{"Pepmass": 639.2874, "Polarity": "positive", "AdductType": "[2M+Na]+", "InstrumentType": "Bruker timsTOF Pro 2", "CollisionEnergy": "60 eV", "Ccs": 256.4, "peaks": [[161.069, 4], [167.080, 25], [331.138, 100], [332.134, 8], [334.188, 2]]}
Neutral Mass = 308.1485
Formula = C14H20N4O4
Fragments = 167.080 C6H12N2NaO2+, 161.069 C7H10N2NaO+
Rdbe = 7
Smiles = COc1ccc(NC(=O)NCC(=O)N2CCOCC2)c(C)n1
